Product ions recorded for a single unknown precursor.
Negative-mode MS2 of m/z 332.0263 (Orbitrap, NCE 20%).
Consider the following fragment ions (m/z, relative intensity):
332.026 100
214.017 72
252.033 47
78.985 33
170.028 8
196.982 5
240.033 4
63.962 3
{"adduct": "[M-H]-", "formula": "C12H15NO6S2", "smiles": "O=C(O)c1ccc(CS(=O)(=O)NC2CCS(=O)(=O)C2)cc1"}
